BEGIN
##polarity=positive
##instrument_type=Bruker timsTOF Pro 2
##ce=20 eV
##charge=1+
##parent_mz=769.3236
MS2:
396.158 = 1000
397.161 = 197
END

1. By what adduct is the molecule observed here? [2M+Na]+
2. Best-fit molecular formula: C24H23NO3
